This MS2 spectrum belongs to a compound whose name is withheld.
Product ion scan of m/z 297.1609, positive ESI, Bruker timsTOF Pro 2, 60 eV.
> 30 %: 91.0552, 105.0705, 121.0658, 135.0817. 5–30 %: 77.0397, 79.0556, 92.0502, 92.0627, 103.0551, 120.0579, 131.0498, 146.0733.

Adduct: [M+H]+
Neutral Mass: 296.1525
Precursor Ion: C18H21N2O2+
Fragments: 135.0817 C9H11O+, 121.0658 C8H9O+, 105.0705 C8H9+, 103.0551 C8H7+, 92.0627 C7H8+, 91.0552 C7H7+, 79.0556 C6H7+, 77.0397 C6H5+
Diagnostic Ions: 121.0658 = methoxybenzyl, 91.0552 = benzyl/tropylium, 77.0397 = phenyl
Formula: C18H20N2O2
Rdbe: 10
Groups: methoxy, urea, benzene ring
Smiles: COc1ccc2c(c1)CCCN(C(=O)Nc1ccccc1)C2
